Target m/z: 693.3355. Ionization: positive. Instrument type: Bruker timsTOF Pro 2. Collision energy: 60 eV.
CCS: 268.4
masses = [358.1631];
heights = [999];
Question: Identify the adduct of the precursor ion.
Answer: [2M+Na]+
Question: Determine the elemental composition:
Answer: C18H25NO5
Question: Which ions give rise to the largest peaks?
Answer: 358.1631 C18H25NNaO5+
Question: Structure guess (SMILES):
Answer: Cc1ccc(C2CC(C)CCN2C(=O)C2=CC(O)C(O)C(O)C2)o1
